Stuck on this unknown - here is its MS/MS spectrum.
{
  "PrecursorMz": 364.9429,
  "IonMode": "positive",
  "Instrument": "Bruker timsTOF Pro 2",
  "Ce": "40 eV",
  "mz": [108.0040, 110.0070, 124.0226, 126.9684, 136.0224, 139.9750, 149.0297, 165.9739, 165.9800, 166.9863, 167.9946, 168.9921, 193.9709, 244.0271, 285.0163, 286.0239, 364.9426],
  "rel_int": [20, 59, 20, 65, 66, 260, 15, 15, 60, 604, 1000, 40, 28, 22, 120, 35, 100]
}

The [M+H]+ assignment implies a neutral mass of 364.9429 - 1.0073 = 363.9356 Da.
Allowing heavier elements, C14H9BrN2OS2 fits at +4.6 ppm (RDBE 11).
What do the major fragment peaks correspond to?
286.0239 C14H10N2OS2+, loss of a bromine radical (Br)
285.0163 C14H9N2OS2+, loss of hydrogen bromide (BrH)
167.9946 C7H6NS2+, loss of C7H4BrNO
166.9863 C7H5NS2+, loss of C7H5BrNO
165.9800 C7H4NS2+, loss of C7H6BrNO
The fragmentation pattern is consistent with O=C(Nc1ccccc1Br)c1cnc(-c2cccs2)s1, formula C14H9BrN2OS2.
